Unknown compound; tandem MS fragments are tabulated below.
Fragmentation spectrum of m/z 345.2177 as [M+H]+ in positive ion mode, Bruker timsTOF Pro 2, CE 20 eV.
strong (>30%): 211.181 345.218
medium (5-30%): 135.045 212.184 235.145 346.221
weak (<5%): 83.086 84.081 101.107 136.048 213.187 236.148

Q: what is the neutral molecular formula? C20H28N2O3
Give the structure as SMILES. Cc1ccc(O)c(C(=O)N2CCC(NC(=O)C3CCCCC3)CC2)c1
